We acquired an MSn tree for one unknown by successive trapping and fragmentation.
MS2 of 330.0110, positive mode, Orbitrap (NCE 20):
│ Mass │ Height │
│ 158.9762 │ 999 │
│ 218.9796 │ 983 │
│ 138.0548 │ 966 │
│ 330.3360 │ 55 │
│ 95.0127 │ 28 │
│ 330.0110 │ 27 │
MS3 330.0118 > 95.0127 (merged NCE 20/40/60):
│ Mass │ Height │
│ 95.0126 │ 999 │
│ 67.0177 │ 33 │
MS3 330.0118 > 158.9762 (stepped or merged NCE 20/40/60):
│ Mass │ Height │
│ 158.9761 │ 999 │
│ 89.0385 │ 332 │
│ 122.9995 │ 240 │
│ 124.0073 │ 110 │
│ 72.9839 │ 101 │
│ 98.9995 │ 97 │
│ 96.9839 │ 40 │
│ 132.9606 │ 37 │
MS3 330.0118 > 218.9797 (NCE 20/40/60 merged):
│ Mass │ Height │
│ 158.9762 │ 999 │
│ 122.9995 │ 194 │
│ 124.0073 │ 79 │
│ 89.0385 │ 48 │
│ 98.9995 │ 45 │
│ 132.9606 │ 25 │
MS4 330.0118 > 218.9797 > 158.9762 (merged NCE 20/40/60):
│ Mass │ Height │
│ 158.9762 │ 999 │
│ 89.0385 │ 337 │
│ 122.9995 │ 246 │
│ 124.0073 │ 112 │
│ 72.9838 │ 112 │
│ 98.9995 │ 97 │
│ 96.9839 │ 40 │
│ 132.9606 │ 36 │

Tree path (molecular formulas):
C14H14Cl2NO2S+ -(C9H11Cl2NS)-> C5H3O2+
C14H14Cl2NO2S+ -(C7H9NO2S)-> C7H5Cl2+
C14H14Cl2NO2S+ -(C5H5NO2)-> C9H9Cl2S+ -(C2H4S)-> C7H5Cl2+
Q: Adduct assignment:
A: [M+H]+
Q: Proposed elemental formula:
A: C14H13Cl2NO2S
Q: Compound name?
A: N-{2-[(2,6-dichlorobenzyl)sulfanyl]ethyl}-2-furamide
Q: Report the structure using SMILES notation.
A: O=C(NCCSCc1c(Cl)cccc1Cl)c1ccco1
